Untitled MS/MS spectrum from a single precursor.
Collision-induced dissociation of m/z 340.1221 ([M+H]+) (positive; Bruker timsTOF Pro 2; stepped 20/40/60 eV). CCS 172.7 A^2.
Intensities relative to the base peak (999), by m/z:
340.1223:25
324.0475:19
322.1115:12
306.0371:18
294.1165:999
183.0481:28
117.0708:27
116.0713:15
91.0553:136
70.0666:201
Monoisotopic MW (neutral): 339.1140. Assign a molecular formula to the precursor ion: C16H22NO5S+. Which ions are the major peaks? 294.1165 C15H20NO3S+, 91.0553 C7H7+, 70.0666 C4H8N+. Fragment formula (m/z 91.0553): C7H7+. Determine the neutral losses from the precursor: CH2O2 (formic acid (or H2O + CO)) to 294.1165. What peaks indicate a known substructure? 91.0553 = benzyl/tropylium, 70.0666 = pyrrolinium (proline/pyrrolidine immonium). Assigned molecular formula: C16H21NO5S. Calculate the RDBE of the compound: 7. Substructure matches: carboxylic acid, amide, benzene ring, pyrrolidine. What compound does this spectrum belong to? 1-[2-(3-phenylpropanesulfonyl)acetyl]pyrrolidine-2-carboxylic acid. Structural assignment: O=C(O)C1CCCN1C(=O)CS(=O)(=O)CCCc1ccccc1.
